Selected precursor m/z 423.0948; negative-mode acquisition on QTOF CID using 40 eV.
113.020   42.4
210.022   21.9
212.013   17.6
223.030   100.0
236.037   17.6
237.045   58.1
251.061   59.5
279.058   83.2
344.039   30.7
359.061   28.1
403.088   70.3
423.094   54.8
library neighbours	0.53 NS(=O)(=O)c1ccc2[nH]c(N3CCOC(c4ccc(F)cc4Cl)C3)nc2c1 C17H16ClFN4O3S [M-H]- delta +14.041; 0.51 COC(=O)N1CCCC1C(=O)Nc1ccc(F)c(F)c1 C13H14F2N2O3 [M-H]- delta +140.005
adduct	[M-H]-
formula	C18H18F2N4O4S
fragments	403.088 C18H16FN4O4S-, 359.061 C16H12FN4O3S-, 251.061 C10H11N4O2S-, 237.045 C9H9N4O2S-, 223.030 C8H7N4O2S-, 113.020 C6H3F2-
neutral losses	FH (hydrogen fluoride) to 403.088
smiles	COc1cc(F)cc(F)c1C1CN(c2nc3cc(S(N)(=O)=O)ccc3[nH]2)CCO1
name	2-[2-(2,4-difluoro-6-methoxyphenyl)morpholin-4-yl]-1H-1,3-benzodiazole-5-sulfonamide
